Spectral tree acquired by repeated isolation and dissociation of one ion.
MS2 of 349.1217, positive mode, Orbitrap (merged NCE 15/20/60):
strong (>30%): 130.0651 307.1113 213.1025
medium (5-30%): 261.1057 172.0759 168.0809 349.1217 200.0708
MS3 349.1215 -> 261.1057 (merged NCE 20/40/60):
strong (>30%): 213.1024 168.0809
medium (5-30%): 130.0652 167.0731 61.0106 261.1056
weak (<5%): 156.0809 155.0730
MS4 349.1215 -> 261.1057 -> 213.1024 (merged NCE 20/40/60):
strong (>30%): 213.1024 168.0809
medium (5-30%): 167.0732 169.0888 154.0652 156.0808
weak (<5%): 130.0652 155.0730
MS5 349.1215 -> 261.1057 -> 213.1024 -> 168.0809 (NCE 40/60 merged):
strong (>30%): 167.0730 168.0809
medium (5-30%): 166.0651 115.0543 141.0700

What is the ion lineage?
C17H21N2O4S+ -(C3H4O3)-> C14H17N2OS+ -(CH4S)-> C13H13N2O+ -(CH3NO)-> C12H10N+
Adduct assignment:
[M+H]+
Give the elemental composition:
C17H20N2O4S
Structure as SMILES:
c12ccccc1n(CC(=O)NC(CCSC)C(=O)O)cc2C(C)=O
Name:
EiM08-11071
